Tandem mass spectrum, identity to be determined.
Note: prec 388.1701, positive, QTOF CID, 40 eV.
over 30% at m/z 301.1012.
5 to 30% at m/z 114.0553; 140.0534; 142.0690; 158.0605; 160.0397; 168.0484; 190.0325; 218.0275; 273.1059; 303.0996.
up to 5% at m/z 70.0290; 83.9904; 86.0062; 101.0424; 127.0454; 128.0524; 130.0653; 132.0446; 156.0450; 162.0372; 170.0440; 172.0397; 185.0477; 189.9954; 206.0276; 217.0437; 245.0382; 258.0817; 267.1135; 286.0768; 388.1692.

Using [M+H]+, the arithmetic 388.1701 - 1.0073 gives 387.1628 Da for M.
Note: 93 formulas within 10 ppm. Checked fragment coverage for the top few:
C20H25N3O3S +3.0 ppm, 87%
C12H21N9O6 +3.5 ppm, 81%
C10H23F2N9O3S +4.0 ppm, 79%
Under C20H25N3O3S, m/z 86.0062 reads as C3H4NS+; under C12H21N9O6 it has no valid formula.
best_formula=C20H25N3O3S ppm_error=+3.0 rdbe=10
Reading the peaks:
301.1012 C16H17N2O2S+, loss of morpholine (C4H9NO)
273.1059 C15H17N2OS+, loss of C5H9NO2
168.0484 C8H10NOS+, loss of C12H16N2O2
160.0397 C9H6NO2+, loss of C11H20N2OS
114.0553 C5H8NO2+, loss of C15H18N2OS
Fragment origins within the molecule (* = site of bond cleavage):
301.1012 *C(=O)c1cccc(NC(=O)c2cnc(C(C)(C)C)s2)c1C
273.1059 *c1cccc(NC(=O)c2cnc(C(C)(C)C)s2)c1C
168.0484 *C(=O)c1cnc(C(C)(C)C)s1
160.0397 *C(=O)Nc1cccc(C(*)=O)c1C
Hit: 2-tert-butyl-N-[2-methyl-3-(morpholine-4-carbonyl)phenyl]-1,3-thiazole-5-carboxamide, C20H25N3O3S, Cc1c(NC(=O)c2cnc(C(C)(C)C)s2)cccc1C(=O)N1CCOCC1
